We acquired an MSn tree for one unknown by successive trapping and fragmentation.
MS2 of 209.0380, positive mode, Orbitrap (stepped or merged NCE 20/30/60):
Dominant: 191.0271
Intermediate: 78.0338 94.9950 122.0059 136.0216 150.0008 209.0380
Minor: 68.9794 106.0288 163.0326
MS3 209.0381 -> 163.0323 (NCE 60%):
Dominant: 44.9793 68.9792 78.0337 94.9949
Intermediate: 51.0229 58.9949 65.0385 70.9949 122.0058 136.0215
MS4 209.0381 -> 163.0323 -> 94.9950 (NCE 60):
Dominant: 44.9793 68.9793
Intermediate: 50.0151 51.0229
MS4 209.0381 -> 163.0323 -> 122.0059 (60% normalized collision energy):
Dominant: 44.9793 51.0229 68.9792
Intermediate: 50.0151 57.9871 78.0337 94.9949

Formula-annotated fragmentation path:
C9H9N2O2S+ -(CH2O2)-> C8H7N2S+ -(C2H3N)-> C6H4NS+
Question: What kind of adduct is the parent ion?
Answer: [M+H]+
Question: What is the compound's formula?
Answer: C9H8N2O2S
Question: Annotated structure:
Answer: Cc1nc(-c2c[nH]cc2C(=O)O)cs1
Question: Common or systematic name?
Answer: 4-(2-methyl-1,3-thiazol-4-yl)-1H-pyrrole-3-carboxylic acid
